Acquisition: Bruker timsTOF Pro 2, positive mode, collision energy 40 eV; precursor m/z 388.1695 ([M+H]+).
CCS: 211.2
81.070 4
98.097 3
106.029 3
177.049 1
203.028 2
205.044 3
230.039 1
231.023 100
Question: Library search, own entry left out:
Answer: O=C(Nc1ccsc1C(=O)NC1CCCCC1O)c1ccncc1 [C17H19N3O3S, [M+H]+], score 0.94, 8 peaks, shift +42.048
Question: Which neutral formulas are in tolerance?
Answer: C20H25N3O3S (+1.4 ppm), C14H27F2N3O5S (-4.5 ppm), C14H28Cl2FN5O2 (+4.7 ppm), C11H24F2N7O4P (+6.9 ppm), C25H25NOS (-8.9 ppm); 94 CHNOPSFCl formulas within 10 ppm
Question: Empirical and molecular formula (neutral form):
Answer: C20H25N3O3S
Question: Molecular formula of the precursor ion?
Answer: C20H26N3O3S+
Question: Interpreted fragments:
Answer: 205.044 C10H9N2OS+; 106.029 C6H4NO+; 81.070 C6H9+
Question: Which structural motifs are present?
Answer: amide; pyridine; thiophene
Question: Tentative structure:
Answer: CC(C)OC1CCC(NC(=O)c2sccc2NC(=O)c2ccncc2)CC1
